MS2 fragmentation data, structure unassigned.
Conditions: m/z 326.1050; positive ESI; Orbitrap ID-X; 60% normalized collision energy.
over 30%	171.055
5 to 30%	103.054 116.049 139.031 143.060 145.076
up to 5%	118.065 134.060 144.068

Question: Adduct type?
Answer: [M+H]+
Question: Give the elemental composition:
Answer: C18H16ClN3O
Question: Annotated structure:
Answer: O=C(NCCc1ccc(Cl)cc1)c1cccn1-c1cccnc1
Question: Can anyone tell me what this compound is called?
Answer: N-[2-(4-CHLOROPHENYL)ETHYL]-1-(PYRIDIN-3-YL)-1H-PYRROLE-2-CARBOXAMIDE
